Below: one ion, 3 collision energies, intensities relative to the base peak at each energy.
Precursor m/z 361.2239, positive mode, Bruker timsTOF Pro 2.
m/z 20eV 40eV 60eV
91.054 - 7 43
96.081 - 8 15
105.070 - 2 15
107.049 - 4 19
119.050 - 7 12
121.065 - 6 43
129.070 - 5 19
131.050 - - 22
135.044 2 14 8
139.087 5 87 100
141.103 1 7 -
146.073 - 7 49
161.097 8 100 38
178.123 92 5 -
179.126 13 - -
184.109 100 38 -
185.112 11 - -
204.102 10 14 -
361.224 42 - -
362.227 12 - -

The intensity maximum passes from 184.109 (C8H14N3O2+) at low energy to 139.087 (C7H11N2O+) at high energy.
{"adduct": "[M+H]+", "fragments": "204.102 C12H14NO2+; 184.109 C8H14N3O2+; 178.123 C11H16NO+; 161.097 C11H13O+; 139.087 C7H11N2O+; 131.050 C9H7O+; 129.070 C10H9+; 121.065 C8H9O+", "formula": "C19H28N4O3", "name": "N-[1-(carbamoylmethyl)piperidin-4-yl]-2-(4-methoxyphenyl)pyrrolidine-1-carboxamide", "smiles": "COc1ccc(C2CCCN2C(=O)NC2CCN(CC(N)=O)CC2)cc1"}
